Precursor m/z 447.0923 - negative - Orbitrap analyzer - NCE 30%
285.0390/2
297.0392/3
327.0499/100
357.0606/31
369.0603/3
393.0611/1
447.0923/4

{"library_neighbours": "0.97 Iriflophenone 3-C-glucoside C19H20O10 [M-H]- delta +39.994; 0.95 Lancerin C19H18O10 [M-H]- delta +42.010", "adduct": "[M-H]-", "neutral_mass": "448.1006", "candidate_formulas": "C25H18ClFN2O3 (+1.3 ppm), C21H20O11 (-2.2 ppm), C16H17N8O6P (-2.9 ppm), C27H17N2O3P (+4.2 ppm); 175 CHNOPSFCl formulas within 5 ppm", "formula": "C21H20O11", "precursor_ion": "C21H19O11-", "fragments": "357.0606 C18H13O8-, 327.0499 C17H11O7-, 297.0392 C16H9O6-", "class": "Flavonoids / Flavonoid glycosides", "np_class": "Shikimates and Phenylpropanoids; Flavonoids; Flavones", "name": "Orientin", "smiles": "O=c1cc(-c2ccc(O)c(O)c2)oc2c(C3OC(CO)C(O)C(O)C3O)c(O)cc(O)c12", "reported_from": "Passiflora incarnata, Vitex polygama, Trollius chinensis and others"}
